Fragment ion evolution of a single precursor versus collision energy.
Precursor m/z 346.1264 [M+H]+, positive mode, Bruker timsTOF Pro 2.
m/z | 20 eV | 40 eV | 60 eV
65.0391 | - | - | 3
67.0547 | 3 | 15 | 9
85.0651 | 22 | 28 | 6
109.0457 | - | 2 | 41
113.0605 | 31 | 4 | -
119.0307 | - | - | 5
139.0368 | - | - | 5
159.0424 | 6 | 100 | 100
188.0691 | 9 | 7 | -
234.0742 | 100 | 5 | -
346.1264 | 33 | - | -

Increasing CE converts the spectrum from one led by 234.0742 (C10H11F3NO2+) to one led by 159.0424 (C8H6F3+).
Formula	C16H18F3NO4
Smiles	O=C(O)CN(Cc1ccc(C(F)(F)F)cc1)C(=O)C1CCCOC1
